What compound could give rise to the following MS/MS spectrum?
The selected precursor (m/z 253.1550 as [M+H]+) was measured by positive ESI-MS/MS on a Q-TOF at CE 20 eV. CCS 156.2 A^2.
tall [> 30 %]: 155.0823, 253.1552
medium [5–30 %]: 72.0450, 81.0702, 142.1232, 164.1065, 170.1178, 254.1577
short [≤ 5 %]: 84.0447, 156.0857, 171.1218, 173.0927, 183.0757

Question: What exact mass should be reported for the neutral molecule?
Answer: 252.1474
Question: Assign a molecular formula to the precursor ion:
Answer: C13H21N2O3+
Question: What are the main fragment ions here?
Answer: 170.1178 C9H16NO2+, 164.1065 C10H14NO+, 155.0823 C7H11N2O2+, 142.1232 C8H16NO+, 84.0447 C4H6NO+, 81.0702 C6H9+, 72.0450 C3H6NO+
Question: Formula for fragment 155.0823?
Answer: C7H11N2O2+
Question: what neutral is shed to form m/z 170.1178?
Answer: C4H5NO
Question: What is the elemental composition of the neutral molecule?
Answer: C13H20N2O3
Question: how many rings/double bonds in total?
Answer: 5
Question: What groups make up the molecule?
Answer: amide, lactam, morpholine
Question: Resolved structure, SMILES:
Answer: CC1(C2CC2)COCCN1C(=O)C1CCC(=O)N1
Question: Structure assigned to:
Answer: (5S)-5-(3-cyclopropyl-3-methylmorpholine-4-carbonyl)pyrrolidin-2-one
